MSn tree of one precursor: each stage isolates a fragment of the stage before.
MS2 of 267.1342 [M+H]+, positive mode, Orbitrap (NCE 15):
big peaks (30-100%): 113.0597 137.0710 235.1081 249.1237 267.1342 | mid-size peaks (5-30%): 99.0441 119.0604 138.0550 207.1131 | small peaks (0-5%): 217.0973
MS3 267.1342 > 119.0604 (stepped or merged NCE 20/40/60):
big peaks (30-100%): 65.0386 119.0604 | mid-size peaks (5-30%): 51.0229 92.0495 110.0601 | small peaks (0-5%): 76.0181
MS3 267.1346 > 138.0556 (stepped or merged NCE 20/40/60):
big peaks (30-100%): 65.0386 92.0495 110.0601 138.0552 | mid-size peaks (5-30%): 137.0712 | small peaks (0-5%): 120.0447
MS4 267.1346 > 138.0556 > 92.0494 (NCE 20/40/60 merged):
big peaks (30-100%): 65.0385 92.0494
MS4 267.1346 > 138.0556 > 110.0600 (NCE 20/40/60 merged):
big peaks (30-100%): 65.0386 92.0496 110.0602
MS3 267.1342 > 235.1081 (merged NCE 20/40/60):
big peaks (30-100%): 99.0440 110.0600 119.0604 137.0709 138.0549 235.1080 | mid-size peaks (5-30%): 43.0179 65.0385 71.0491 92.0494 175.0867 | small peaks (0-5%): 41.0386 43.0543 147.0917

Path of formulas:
C13H19N2O4+ -(C6H12O4)-> C7H7N2+
C13H19N2O4+ -(C6H11NO2)-> C7H8NO2+ -(CH2O2)-> C6H6N+
C13H19N2O4+ -(C6H11NO2)-> C7H8NO2+ -(CO)-> C6H8NO+
C13H19N2O4+ -(CH4O)-> C12H15N2O3+
Formula: C13H18N2O4
Smiles: COCC(C)(CC(=O)O)NC(=O)c1cccc(C)n1
